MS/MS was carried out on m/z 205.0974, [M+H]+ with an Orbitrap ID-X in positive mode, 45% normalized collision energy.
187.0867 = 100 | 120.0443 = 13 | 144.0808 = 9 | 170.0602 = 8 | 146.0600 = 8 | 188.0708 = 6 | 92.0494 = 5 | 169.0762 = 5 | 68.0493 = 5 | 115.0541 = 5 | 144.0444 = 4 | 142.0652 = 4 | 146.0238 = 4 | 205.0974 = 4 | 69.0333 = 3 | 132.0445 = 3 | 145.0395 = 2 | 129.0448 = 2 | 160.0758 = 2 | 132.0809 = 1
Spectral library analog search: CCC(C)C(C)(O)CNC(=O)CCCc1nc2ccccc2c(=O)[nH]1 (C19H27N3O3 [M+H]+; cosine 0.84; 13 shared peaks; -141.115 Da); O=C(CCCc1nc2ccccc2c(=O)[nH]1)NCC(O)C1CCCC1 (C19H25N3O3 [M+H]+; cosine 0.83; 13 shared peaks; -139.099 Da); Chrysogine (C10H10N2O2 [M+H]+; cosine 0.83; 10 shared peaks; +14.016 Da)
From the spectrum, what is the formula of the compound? C11H12N2O2
Determine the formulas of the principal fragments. 188.0708 C11H10NO2+, 187.0867 C11H11N2O+, 170.0602 C11H8NO+
Neutral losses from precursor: H3N (ammonia) to 188.0708, H2O (water) to 187.0867
NP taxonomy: Alkaloids > Anthranilic acid alkaloids
Groups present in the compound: alcohol, benzene ring, pyrimidine
Structure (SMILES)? OCCCc1nc(O)c2ccccc2n1
Best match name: Pegamine
Which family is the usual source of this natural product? Nitrariaceae
